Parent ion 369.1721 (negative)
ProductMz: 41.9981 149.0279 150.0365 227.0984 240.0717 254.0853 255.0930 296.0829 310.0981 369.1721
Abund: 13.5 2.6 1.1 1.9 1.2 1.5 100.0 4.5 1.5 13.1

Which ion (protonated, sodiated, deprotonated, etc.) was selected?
[M-H]-
Monoisotopic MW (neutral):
370.1805
Possible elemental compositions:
C16H32Cl2N2O3 (+1.0 ppm), C17H29F3O3S (+1.2 ppm), C20H31FOS2 (-1.8 ppm), C20H23FN4O2 (-3.0 ppm); 35 CHNOPSFCl formulas within 5 ppm
Which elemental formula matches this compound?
C20H23FN4O2
Precursor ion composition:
C20H22FN4O2-
Q: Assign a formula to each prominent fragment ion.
41.9981 CNO-
Compound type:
Indolines
Inferred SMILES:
CCNCCNC(=O)c1c(C)[nH]c(C=C2C(=O)Nc3ccc(F)cc32)c1C
So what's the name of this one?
N-Desethyl Sunitinib
Instrument:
Orbitrap ID-X
Collision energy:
45% (normalized)
